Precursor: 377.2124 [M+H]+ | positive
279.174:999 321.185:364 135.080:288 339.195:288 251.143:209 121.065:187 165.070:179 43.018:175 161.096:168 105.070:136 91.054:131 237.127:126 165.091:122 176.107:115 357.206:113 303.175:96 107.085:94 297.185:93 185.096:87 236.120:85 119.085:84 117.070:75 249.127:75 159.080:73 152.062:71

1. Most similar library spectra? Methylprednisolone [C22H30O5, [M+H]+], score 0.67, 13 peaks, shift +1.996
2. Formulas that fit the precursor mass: C22H29FO4 (+0.4 ppm), C20H31F3OS (+0.9 ppm), C17H32F4O2S (-2.1 ppm), C12H31Cl2FN8 (+4.9 ppm), C20H34F2S2 (-5.0 ppm); 26 CHNOPSFCl formulas within 5 ppm
3. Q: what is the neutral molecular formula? C22H29FO4
4. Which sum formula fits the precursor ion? C22H30FO4+
5. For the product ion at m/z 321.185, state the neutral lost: FH5O2
6. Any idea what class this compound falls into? Steroids and steroid derivatives / Pregnane steroids
7. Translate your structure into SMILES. CC(=O)C1(O)CCC2C3CC(C)C4=CC(=O)C=CC4(C)C3(F)C(O)CC21C
8. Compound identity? fluorometholone
9. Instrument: Orbitrap ID-X, MSn scans merged into one pseudo-MS2
10. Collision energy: NCE 15/20/40/60 merged
